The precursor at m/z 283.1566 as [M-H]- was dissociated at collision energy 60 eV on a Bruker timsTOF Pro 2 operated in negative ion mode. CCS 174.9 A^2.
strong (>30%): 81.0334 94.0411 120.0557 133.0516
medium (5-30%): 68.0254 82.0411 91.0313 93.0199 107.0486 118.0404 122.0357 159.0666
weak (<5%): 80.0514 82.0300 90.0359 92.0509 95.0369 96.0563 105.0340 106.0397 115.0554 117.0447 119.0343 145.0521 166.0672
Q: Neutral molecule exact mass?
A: 284.1637
Q: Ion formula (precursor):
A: C16H19N4O-
Q: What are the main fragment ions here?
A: 133.0516 C6H5N4-; 122.0357 C5H4N3O-; 120.0557 C6H6N3-; 118.0404 C6H4N3-; 107.0486 C7H7O-; 94.0411 C4H4N3-; 93.0199 C3HN4-; 81.0334 C5H5O-
Q: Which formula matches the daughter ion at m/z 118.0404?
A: C6H4N3-
Q: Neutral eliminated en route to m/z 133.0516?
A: C10H14O
Q: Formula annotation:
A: C16H20N4O
Q: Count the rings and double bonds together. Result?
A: 9
Q: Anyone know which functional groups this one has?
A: methoxy; tertiary amine; benzene ring; pyrrolidine
Q: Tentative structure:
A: COC1CC(c2ncn[nH]2)N(CC=Cc2ccccc2)C1
